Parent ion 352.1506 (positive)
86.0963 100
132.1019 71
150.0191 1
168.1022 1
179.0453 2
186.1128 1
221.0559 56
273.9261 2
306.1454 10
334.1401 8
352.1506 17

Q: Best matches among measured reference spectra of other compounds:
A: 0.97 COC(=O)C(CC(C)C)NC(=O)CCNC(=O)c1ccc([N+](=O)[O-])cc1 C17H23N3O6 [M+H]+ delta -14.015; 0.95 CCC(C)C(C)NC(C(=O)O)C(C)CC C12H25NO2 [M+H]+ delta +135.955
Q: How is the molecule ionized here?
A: [M+H]+
Q: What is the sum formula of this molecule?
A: C16H21N3O6
Q: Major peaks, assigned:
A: 334.1401 C16H20N3O5+, 306.1454 C15H20N3O4+, 221.0559 C10H9N2O4+, 132.1019 C6H14NO2+, 86.0963 C5H12N+
Q: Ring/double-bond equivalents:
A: 8
Q: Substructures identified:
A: carboxylic acid, amide, nitro, benzene ring
Q: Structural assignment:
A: CC(C)CC(NC(=O)CCNC(=O)c1ccc([N+](=O)[O-])cc1)C(=O)O
Q: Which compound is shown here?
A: N-((4-nitrophenyl)carbonyl)-beta-alanylleucine
Q: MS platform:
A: Orbitrap ID-X
Q: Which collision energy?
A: NCE 15
